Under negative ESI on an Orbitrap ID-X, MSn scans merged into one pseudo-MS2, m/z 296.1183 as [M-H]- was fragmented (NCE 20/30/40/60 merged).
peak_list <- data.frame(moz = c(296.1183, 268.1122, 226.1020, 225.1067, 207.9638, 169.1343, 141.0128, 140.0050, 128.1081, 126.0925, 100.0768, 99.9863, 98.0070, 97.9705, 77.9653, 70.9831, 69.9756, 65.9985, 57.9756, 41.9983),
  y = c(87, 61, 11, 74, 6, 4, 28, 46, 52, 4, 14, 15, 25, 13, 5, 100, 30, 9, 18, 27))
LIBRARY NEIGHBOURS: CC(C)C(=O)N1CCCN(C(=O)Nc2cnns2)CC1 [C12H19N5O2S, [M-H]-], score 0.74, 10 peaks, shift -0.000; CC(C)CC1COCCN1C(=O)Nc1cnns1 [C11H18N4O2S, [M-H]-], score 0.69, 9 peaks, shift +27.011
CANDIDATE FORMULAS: C12H19N5O2S (-1.2 ppm), C10H13F2N9 (-2.1 ppm), C11H23NO6S (+3.3 ppm); 13 CHNOPSFCl formulas within 5 ppm
FORMULA: C12H19N5O2S
FRAGMENTS: 169.1343 C9H17N2O-, 128.1081 C7H14NO-, 126.0925 C7H12NO-, 100.0768 C5H10NO-, 69.9756 C2NS-, 65.9985 C3NO-, 41.9983 CNO-
SMILES: CC(C)(C)C(=O)N1CCN(C(=O)Nc2cnns2)CC1
